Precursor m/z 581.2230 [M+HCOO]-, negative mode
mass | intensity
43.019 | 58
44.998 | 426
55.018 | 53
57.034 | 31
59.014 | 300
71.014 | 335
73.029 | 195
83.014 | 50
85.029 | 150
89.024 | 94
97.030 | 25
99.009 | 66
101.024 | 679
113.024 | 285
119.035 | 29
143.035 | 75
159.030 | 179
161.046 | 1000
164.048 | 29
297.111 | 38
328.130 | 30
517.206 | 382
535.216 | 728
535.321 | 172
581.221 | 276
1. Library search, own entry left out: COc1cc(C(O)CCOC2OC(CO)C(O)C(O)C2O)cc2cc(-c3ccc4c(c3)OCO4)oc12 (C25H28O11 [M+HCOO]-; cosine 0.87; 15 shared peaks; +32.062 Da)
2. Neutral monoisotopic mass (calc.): 536.2258
3. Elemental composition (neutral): C27H36O11
4. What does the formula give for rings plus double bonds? 10
5. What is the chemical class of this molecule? Phenylpropanoids and polyketides / 2-arylbenzofuran flavonoids
6. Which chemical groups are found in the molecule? alcohol; methoxy; glycoside; benzene ring
7. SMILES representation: COc1ccc(C2Oc3c(OC)cc(CCCO)cc3C2COC2OC(CO)C(O)C(O)C2O)cc1OC
8. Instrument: Orbitrap ID-X
9. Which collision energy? merged NCE 15/20/30/60
